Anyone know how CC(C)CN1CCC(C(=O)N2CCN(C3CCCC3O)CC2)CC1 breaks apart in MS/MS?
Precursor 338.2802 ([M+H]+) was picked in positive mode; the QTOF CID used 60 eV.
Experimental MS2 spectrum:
mass/charge;I(rel)
82.065;25
84.081;100
94.065;81
112.076;71
138.128;38
140.144;62
168.139;92
